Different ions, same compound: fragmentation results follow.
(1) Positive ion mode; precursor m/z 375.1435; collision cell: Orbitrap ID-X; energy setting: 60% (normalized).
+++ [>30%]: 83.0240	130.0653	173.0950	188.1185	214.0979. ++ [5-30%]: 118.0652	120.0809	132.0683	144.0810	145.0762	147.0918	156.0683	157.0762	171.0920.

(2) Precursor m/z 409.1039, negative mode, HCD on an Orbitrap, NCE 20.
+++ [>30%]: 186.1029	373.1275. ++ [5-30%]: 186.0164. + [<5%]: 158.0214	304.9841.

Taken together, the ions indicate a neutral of 374.1362 from 375.1435 as [M+H]+, 374.1345 from 409.1039 as [M+Cl]-.
Give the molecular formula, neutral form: C19H17F3N4O. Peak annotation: from the [M+H]+ precursor, 214.0979 C12H12N3O+, 188.1185 C11H14N3+, 171.0920 C11H11N2+, 157.0762 C10H9N2+, 156.0683 C10H8N2+. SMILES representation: Cc1nn(C)c(NC(=O)NCc2cc(F)c(F)c(F)c2)c1-c1ccccc1.
